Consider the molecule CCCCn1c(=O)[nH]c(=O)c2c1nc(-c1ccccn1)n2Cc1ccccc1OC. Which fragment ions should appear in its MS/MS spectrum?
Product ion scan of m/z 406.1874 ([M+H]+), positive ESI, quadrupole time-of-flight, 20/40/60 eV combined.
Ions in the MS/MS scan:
121.065[100] / 91.055[70] /
93.070[7]
